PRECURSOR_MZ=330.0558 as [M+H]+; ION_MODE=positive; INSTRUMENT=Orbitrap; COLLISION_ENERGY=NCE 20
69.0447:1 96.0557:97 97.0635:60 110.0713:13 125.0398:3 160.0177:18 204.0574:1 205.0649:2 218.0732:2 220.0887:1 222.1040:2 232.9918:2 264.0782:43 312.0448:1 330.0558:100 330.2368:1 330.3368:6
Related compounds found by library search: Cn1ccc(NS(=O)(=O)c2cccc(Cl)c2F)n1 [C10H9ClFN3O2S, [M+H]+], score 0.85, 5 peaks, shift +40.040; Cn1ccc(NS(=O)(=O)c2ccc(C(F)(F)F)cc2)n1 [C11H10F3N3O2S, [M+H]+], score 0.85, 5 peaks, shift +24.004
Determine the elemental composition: C12H12FN3O5S
Molecular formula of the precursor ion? C12H13FN3O5S+
SMILES: Cn1ccc(NS(=O)(=O)c2ccc(OCC(=O)O)c(F)c2)n1
